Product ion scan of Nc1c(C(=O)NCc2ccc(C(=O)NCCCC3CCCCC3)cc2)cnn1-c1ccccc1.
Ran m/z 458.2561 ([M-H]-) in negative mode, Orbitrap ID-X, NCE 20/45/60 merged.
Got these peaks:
65.0140 -- 32; 117.0454 -- 9; 158.0718 -- 22; 244.1693 -- 2
299.1750 -- 7; 365.1966 -- 3; 458.2544 -- 100
